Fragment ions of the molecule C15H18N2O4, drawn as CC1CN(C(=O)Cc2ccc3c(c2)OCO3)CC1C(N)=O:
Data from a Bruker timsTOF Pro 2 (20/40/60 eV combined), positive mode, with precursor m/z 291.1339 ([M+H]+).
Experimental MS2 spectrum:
big peaks [>30%] at m/z 135.0452; 291.1348; 129.1032; 112.0769.
mid-size peaks [5-30%] at m/z 77.0403; 84.0822; 149.0605; 105.0343; 83.0504.
small peaks [<5%] at m/z 274.1077; 79.0553; 100.0770; 246.1132; 273.1245.
